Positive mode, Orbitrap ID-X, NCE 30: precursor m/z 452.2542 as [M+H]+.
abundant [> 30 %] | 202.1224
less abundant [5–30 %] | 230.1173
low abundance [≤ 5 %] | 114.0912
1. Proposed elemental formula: C26H33N3O4
2. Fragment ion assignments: 230.1173 C14H16NO2+, 202.1224 C13H16NO+
3. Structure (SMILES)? c12ccccc1C(=O)N(C(C(=O)Nc1cccc(OCCN3CCOCC3)c1)C(C)CC)C2
